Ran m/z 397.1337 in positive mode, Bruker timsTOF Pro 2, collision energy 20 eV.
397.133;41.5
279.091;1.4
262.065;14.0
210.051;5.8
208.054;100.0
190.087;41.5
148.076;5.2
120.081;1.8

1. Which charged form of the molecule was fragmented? [M+H]+
2. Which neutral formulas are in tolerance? C20H20N4O3S (+2.0 ppm), C12H16N10O6 (+2.5 ppm), C21H13FN8 (+4.3 ppm), C23H22FO3P (-6.7 ppm); 169 CHNOPSFCl formulas within 10 ppm
3. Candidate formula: C20H20N4O3S
4. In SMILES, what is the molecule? C(CC(=O)Nc1nc2ccc(NC(C)=O)cc2s1)NC(=O)Cc1ccccc1
